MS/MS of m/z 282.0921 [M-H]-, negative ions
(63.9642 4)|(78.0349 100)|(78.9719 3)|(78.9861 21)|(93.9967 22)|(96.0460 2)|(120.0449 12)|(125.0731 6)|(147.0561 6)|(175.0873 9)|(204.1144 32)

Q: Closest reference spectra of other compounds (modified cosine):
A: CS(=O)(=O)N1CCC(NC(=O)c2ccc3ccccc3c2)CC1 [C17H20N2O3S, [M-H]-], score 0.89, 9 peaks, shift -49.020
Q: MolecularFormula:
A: C12H17N3O3S
Q: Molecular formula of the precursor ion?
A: C12H16N3O3S-
Q: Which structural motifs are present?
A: amide, sulfonamide, pyridine, piperidine
Q: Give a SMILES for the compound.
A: CS(=O)(=O)N1CCC(NC(=O)c2ccncc2)CC1
Q: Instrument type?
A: Bruker timsTOF Pro 2
Q: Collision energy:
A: 40 eV
Q: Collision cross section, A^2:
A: 165.3
